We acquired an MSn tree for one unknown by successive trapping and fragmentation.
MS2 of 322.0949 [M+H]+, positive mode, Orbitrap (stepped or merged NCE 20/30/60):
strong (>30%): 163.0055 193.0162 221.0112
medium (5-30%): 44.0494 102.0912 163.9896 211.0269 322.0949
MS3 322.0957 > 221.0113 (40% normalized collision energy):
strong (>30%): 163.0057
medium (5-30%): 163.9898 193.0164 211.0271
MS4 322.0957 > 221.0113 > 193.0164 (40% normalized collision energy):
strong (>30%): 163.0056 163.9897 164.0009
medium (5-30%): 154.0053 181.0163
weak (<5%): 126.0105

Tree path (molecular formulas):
C15H17ClN3O3+ -(C5H11NO)-> C10H6ClN2O2+ -(CO)-> C9H6ClN2O+
formula	C15H16ClN3O3
smiles	O=C(Cn1cnc2cc(Cl)ccc2c1=O)NCC1CCCO1
